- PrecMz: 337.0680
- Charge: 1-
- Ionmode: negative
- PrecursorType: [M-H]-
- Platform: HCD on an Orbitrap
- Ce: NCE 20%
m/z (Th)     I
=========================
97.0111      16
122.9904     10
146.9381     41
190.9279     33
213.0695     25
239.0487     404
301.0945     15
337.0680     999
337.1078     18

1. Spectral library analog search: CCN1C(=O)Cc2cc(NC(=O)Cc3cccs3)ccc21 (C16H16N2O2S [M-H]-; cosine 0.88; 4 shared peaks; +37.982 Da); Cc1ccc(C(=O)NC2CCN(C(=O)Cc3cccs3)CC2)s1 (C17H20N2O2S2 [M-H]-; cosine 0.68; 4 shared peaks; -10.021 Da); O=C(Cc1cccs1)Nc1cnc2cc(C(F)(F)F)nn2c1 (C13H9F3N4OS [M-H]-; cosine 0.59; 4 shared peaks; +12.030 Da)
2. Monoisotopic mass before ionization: 338.0759
3. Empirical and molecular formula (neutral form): C15H18N2O3S2
4. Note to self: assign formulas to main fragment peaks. 239.0487 C10H11N2O3S-
5. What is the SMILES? CC(C)NS(=O)(=O)c1ccc(NC(=O)Cc2cccs2)cc1
